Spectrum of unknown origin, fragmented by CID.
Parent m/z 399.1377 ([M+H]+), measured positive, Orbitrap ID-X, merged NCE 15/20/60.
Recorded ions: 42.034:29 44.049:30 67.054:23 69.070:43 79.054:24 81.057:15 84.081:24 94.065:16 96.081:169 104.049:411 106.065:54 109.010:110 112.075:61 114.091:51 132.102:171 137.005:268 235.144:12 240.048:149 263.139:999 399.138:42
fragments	240.048 C14H10NOS+; 132.102 C6H14NO2+; 112.075 C6H10NO+; 104.049 C7H6N+; 96.081 C6H10N+
formula	C21H22N2O4S
rdbe	12
groups	amide, alcohol, benzene ring, pyrrolidine
smiles	c1ccc(C(C(=O)N2CC(CO)C(CO)C2)n2sc3ccccc3c2=O)cc1
